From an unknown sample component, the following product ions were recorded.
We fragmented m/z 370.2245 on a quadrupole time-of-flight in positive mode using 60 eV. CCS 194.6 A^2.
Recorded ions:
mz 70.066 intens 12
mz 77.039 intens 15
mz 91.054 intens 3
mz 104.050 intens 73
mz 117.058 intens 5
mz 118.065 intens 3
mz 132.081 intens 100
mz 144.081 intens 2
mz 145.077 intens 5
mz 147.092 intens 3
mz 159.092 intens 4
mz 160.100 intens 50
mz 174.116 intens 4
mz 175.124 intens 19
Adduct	[M+H]+
Formula	C20H27N5O2
Rdbe	10
Groups	ester, methoxy, tertiary amine, aniline nitrogen, benzene ring, piperazine
Name	methyl 3-[2-(4-phenylpiperazin-1-yl)ethyl]-5H,6H,7H,8H-[1,2,4]triazolo[4,3-a]pyridine-6-carboxylate
Smiles	COC(=O)C1CCc2nnc(CCN3CCN(c4ccccc4)CC3)n2C1
